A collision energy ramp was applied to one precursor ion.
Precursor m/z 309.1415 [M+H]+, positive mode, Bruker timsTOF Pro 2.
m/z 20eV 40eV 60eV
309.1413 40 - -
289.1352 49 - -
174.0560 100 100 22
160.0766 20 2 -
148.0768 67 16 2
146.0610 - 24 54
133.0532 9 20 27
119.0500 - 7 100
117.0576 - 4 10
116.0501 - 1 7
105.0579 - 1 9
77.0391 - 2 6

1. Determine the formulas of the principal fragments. 289.1352 C16H18FN2O2+; 174.0560 C10H8NO2+
2. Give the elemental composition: C16H18F2N2O2
3. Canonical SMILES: C1(F)(F)CCCC1CNC(=O)c1cc2cc(OC)ccc2[nH]1
